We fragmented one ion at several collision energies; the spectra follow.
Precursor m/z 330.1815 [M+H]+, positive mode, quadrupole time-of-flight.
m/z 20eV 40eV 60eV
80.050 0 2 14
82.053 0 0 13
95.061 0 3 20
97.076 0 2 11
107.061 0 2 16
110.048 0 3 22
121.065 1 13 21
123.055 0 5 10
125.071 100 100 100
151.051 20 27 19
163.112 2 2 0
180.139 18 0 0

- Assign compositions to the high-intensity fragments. 180.139 C11H18NO+; 151.051 C7H7N2O2+; 125.071 C6H9N2O+; 121.065 C8H9O+; 110.048 C5H6N2O+; 107.061 C6H7N2+; 97.076 C5H9N2+; 95.061 C5H7N2+
- What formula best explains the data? C18H23N3O3
- Assigned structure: COc1ccc(CC(C)CNC(=O)Nc2cccn(C)c2=O)cc1
